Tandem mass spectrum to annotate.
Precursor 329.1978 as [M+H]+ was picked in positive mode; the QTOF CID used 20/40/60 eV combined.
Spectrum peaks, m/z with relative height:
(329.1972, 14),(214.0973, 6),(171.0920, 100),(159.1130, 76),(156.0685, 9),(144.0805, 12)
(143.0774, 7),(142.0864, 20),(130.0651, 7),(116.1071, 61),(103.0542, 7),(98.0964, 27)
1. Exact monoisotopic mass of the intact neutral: 328.1899
2. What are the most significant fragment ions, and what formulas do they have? 171.0920 C11H11N2+; 159.1130 C7H15N2O2+; 116.1071 C6H14NO+
3. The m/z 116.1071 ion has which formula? C6H14NO+
4. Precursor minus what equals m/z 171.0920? C7H14N2O2
5. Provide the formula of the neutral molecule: C18H24N4O2
6. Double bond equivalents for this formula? 9
7. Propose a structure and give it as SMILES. CC(NC(=O)N1CCCC(CO)C1)c1cccc(-n2cccn2)c1
